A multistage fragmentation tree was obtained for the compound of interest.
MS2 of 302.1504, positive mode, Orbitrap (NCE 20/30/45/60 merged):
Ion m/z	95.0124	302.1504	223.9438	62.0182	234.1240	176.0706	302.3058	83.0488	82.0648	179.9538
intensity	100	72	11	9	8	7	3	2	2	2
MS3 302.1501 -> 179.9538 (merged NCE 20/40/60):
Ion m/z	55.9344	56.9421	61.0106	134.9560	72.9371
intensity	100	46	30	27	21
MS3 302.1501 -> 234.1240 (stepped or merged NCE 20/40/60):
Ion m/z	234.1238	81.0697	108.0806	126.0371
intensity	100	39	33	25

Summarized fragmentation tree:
C16H20N3O3+ -(C4H4O)-> C12H16N3O2+
ADDUCT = [M+H]+
FORMULA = C16H19N3O3
NAME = 4-[(3-cyclopropyl-1,2,4-oxadiazol-5-yl)methyl]-1-(furan-2-carbonyl)piperidine
SMILES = O=C(c1ccco1)N1CCC(Cc2nc(C3CC3)no2)CC1
